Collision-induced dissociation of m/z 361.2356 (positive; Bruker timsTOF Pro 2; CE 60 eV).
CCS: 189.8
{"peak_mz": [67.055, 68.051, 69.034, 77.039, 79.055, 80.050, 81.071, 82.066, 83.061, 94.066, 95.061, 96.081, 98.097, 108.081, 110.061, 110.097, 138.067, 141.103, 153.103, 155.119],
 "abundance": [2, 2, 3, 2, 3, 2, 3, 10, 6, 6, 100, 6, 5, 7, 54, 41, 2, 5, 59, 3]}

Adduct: [M+H]+
Formula: C18H28N6O2
Smiles: c1(CN2CCC(CNC(=O)NCc3cnn(C)c3)CC2)nc(C)c(C)o1
